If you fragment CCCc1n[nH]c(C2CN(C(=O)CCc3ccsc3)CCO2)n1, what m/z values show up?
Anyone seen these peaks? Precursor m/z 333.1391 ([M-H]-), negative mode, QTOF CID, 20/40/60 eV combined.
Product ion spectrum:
{"mz": [123.081, 124.089, 136.089, 150.092, 165.115, 195.125, 333.140], "i": [76, 82, 86, 86, 146, 1000, 178], "ion": ["", "C6H10N3-", "C7H10N3-", "", "C8H13N4-", "C9H15N4O-", "C16H21N4O2S-"]}
Ion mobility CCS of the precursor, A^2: 180.8
